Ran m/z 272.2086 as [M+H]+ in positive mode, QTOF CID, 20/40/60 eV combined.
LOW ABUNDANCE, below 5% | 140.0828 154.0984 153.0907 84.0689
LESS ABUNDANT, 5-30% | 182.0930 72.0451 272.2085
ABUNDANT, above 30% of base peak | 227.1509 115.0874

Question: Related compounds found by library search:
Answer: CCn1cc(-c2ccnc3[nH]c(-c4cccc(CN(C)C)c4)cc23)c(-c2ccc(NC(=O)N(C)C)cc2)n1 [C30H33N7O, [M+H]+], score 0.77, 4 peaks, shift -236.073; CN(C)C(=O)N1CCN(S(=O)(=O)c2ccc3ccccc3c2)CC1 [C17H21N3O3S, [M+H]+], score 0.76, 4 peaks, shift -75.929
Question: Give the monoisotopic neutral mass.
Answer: 271.2008
Question: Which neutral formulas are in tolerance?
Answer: C12H25N5O2 (+1.8 ppm)
Question: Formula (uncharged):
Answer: C12H25N5O2
Question: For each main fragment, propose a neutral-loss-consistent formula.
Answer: 227.1509 C10H19N4O2+; 182.0930 C8H12N3O2+; 115.0874 C5H11N2O+
Question: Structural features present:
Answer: tertiary amine; urea; piperazine
Question: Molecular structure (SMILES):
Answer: CN(C)C(=O)NCCN1CCN(C(=O)N(C)C)CC1
